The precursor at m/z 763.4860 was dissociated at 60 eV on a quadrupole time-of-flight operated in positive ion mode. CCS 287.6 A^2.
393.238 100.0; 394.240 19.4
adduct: [2M+Na]+
formula: C20H30N6O
precursor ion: C40H60N12NaO2+
fragments: 393.238 C20H30N6NaO+
